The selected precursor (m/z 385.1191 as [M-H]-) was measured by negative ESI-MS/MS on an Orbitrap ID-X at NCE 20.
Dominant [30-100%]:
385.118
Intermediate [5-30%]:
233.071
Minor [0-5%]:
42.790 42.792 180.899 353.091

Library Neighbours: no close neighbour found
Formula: C23H18N2O4
Smiles: c1ccc2nc(C=Cc3ccc(O)c(O)c3)n(-c3ccccc3OC)c(=O)c2c1
Name: (E)-2-(3,4-Dihydroxystyryl)-3-(2-methoxyphenyl)quinazolin-4(3H)-one
